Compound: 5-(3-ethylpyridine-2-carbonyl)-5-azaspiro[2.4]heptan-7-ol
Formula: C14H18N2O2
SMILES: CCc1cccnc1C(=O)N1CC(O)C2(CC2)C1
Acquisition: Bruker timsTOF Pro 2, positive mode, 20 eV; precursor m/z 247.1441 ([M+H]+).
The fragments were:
94.066[3%] (C6H8N+)
106.066[96%] (C7H8N+)
124.076[2%] (C7H10NO+)
134.060[74%] (C8H8NO+)
152.071[3%]
163.087[17%] (C9H11N2O+)
211.124[7%] (C14H15N2+)
229.134[100%] (C14H17N2O+)
247.145[18%] (C14H19N2O2+)
Ion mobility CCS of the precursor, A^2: 154.8
